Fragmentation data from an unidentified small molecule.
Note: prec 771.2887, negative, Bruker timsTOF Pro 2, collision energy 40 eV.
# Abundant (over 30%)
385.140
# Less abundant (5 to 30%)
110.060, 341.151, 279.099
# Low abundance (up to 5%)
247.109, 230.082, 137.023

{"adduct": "[2M-H]-", "formula": "C20H22N2O6", "smiles": "COc1ccc(CN2CC(C(=O)NCc3cc(C(=O)O)c(C)o3)CC2=O)cc1"}
